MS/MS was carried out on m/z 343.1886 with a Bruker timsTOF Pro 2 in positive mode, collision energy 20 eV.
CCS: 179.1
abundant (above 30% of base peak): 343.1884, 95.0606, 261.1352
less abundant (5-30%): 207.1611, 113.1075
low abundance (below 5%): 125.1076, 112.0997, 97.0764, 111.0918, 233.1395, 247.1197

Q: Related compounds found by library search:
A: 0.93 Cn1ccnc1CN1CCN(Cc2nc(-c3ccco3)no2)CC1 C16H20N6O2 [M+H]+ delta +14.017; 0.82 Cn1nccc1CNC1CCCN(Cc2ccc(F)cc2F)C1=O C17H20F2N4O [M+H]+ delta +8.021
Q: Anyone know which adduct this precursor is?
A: [M+H]+
Q: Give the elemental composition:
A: C17H22N6O2
Q: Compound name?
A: 4-{[3-(furan-2-yl)-1,2,4-oxadiazol-5-yl]methyl}-2-methyl-1-[(1-methyl-1H-imidazol-2-yl)methyl]piperazine
Q: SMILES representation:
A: c1(CN2CCN(Cc3nccn3C)C(C)C2)nc(-c2ccco2)no1
